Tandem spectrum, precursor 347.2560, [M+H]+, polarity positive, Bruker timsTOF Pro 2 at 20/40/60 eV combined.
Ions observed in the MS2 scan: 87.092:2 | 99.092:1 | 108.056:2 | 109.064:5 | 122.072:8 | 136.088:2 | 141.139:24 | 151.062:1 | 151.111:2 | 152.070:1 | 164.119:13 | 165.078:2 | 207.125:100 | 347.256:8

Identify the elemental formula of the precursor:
C18H31N6O+
Which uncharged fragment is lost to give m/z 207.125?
C8H16N2
Give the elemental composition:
C18H30N6O
Any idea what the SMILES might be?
O=C(NCCc1nnc2n1CCCCC2)N1CCN(CC2CC2)CC1
Compound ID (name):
4-(cyclopropylmethyl)-N-(2-{5H,6H,7H,8H,9H-[1,2,4]triazolo[4,3-a]azepin-3-yl}ethyl)piperazine-1-carboxamide
